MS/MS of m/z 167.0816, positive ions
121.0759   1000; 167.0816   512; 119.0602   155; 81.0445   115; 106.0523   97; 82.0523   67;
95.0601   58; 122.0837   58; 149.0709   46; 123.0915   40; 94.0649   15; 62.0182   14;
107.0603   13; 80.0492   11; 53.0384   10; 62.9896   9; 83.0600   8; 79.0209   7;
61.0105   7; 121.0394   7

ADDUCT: [M+H]+
FORMULA: C8H10N2O2
NEUTRAL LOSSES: H2O (water) to 149.0709; CH2O2 (formic acid (or H2O + CO)) to 121.0759
SMILES: O=C(O)C1CCn2ccnc2C1
INSTRUMENT: Orbitrap ID-X
COLLISION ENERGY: 45% (normalized)
